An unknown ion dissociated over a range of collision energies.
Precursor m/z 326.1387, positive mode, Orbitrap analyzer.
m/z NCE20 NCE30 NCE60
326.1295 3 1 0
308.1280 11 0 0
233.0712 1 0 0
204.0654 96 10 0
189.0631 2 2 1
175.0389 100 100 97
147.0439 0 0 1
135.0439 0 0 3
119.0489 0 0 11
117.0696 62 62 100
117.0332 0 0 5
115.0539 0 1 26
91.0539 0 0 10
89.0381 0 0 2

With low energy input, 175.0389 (C10H7O3+) is the prominent product ion; with high energy input, 117.0696 (C9H9+) is.
1. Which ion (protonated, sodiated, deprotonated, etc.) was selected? [M+H]+
2. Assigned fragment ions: 308.1280 C19H18NO3+, 204.0654 C11H10NO3+, 175.0389 C10H7O3+, 119.0489 C8H7O+, 117.0696 C9H9+, 115.0539 C9H7+
3. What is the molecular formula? C19H19NO4
4. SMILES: COc1cccc2cc(C(=O)NCCC(O)c3ccccc3)oc12
